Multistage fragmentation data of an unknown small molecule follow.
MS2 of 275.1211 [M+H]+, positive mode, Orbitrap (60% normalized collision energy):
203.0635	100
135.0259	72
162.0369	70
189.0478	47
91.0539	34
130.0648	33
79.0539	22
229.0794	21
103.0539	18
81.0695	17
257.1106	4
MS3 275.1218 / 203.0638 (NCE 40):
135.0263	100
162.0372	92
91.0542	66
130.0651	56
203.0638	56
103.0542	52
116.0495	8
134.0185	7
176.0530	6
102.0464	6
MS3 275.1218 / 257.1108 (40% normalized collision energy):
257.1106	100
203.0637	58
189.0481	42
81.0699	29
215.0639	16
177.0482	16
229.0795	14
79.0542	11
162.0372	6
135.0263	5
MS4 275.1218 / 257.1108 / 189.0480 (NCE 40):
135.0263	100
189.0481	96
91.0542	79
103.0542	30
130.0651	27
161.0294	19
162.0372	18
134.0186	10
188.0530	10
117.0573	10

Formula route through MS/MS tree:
C15H19N2OS+, minus C4H8O gives C11H11N2S+
C15H19N2OS+, minus H2O gives C15H17N2S+, minus C5H8 gives C10H9N2S+
From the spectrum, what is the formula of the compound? C15H18N2OS
Elucidated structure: OC1CCCN(c2ncc(-c3ccccc3)s2)CC1
Compound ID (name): 1-(5-Phenyl-1,3-thiazol-2-yl)azepan-4-ol
